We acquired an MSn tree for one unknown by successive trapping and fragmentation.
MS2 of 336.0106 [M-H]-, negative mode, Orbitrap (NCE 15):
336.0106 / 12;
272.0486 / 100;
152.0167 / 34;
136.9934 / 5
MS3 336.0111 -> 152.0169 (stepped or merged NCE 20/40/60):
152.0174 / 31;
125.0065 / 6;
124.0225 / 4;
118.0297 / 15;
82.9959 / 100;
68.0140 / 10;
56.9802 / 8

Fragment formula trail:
C13H10N3O4S2- -(C6H4N2O3S)-> C7H6NOS-
{"formula": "C13H11N3O4S2", "class": "Amino acids, peptides, and analogues", "name": "tenoxicam", "smiles": "OC1=C(C(=O)Nc2ccccn2)N(C)S(=O)(=O)c2ccsc21"}
